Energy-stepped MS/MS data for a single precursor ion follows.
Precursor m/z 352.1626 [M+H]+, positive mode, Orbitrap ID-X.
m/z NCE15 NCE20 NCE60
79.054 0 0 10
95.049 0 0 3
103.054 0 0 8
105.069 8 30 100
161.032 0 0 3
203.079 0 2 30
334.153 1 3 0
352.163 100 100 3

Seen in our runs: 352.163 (C18H21F3N3O+) tops the low-energy scan, 105.069 (C8H9+) tops the high-energy scan.
What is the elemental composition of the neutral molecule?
C18H20F3N3O
Compound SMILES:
O=C(Cn1nc(C(F)(F)F)c2c1CCCC2)NCCc1ccccc1
